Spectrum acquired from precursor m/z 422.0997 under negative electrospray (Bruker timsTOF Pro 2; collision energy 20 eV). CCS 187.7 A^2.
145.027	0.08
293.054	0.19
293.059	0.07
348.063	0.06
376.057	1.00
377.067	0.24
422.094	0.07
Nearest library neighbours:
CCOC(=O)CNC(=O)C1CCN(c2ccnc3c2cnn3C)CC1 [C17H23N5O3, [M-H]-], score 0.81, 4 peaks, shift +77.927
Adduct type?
[M-H]-
What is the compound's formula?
C16H20F3N3O5S
Any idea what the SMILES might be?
N1(C(=O)CNC(=O)OCC)CCN(S(=O)(=O)c2cccc(C(F)(F)F)c2)CC1
